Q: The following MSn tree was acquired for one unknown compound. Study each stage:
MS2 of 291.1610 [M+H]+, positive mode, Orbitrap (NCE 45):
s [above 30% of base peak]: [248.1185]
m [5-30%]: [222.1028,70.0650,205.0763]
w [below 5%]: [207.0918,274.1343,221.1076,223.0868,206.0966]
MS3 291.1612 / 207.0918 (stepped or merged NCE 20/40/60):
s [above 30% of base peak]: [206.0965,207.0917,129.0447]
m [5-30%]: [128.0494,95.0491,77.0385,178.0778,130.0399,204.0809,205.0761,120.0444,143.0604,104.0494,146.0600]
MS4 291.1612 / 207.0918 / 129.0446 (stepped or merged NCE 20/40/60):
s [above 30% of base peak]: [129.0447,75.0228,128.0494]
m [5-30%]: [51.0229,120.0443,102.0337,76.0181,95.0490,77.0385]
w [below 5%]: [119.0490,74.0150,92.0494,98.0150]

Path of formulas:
C18H19N4+, minus C4H8N2 gives C14H11N2+, minus C6H6 gives C8H5N2+
FORMULA	C18H18N4
SMILES	c1ccc(-c2nc(N3CCNCC3)nc3ccccc23)cc1
